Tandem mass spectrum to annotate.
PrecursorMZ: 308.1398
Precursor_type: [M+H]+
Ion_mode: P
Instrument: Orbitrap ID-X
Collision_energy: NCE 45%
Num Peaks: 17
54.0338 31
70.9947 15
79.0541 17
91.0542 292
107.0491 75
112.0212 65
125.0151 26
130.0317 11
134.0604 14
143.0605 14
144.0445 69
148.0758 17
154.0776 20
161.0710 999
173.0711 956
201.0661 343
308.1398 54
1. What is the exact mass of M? 307.1321
2. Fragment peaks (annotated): 201.0661 C11H9N2O2+, 173.0711 C10H9N2O+, 161.0710 C9H9N2O+, 144.0445 C9H6NO+, 91.0542 C7H7+, 54.0338 C3H4N+
3. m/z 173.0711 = C10H9N2O+
4. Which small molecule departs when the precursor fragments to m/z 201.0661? C7H9N
5. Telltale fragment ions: 91.0542 = benzyl/tropylium
6. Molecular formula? C18H17N3O2
7. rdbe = 12
8. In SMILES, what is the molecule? Cc1nc(OCC(=O)NCc2ccccc2)c2ccccc2n1
